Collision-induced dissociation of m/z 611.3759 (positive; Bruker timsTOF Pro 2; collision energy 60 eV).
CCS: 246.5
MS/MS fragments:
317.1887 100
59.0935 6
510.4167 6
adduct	[2M+Na]+
formula	C16H26N2O3
